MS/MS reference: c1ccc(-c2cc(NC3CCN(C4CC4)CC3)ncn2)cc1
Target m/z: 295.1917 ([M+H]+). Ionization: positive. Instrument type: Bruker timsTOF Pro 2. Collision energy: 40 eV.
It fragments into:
# MZ  RelativeIntensity (%)  assignment
82.066  8  C5H8N+
84.082  10  C5H10N+
96.081  15  C6H10N+
109.089  6  C7H11N+
122.097  7  C8H12N+
124.113  100  C8H14N+
128.051  7
171.092  8
172.087  9  C10H10N3+
210.103  16  C13H12N3+
224.119  43  C14H14N3+
238.134  13  C15H16N3+
CCS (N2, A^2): 173.4
